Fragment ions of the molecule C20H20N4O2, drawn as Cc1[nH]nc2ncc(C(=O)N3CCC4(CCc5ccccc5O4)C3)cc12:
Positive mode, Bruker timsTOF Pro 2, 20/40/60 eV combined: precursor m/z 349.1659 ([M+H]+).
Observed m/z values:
# ProductMz Int. ion
77.0387 3 C6H5+
78.0341 3 C5H4N+
105.0455 6
106.0656 2 C7H8N+
132.0563 37 C7H6N3+
134.0718 9 C7H8N3+
160.0514 64 C8H6N3O+
162.0670 92 C8H8N3O+
188.1078 2 C12H14NO+
243.1247 5 C13H15N4O+
349.1669 100 C20H21N4O2+
CCS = 185.0
